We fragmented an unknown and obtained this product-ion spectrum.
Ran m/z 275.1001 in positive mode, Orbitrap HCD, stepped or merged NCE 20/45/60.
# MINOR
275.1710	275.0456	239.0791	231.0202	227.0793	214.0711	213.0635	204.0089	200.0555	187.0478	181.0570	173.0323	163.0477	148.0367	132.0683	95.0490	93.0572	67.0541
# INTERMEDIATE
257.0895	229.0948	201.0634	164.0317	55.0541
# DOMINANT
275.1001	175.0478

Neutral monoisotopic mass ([M+H]+): 275.1001 - 1.0073 = 274.0928 Da
Formula: C12H13F3N2O2, -0.3 ppm, RDBE 6 (one of 15 candidates at 5 ppm).
Interpretation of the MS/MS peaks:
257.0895 C12H12F3N2O+, loss of water (H2O)
229.0948 C11H12F3N2+, loss of formic acid (or H2O + CO) (CH2O2)
227.0793 C11H10F3N2+, loss of CH4O2
201.0634 C9H8F3N2+, loss of C3H6O2
175.0478 C7H6F3N2+, loss of C5H8O2
67.0541 C5H7+, loss of C7H7F3N2O2
55.0541 C4H7+, loss of C8H7F3N2O2
The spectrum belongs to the C12H13F3N2O2 compound OC(=O)C1CCN(c2ccc(C(F)(F)F)cn2)CC1.
